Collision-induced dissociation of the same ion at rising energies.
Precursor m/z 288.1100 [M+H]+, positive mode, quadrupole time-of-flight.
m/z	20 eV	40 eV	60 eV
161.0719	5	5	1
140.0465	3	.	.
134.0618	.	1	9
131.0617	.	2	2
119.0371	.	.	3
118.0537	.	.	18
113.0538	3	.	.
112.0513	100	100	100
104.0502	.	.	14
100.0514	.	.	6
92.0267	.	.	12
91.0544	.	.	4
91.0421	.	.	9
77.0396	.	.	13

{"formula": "C13H13N5O3", "smiles": "COc1cccc(-c2noc(Cn3ncn(C)c3=O)n2)c1"}
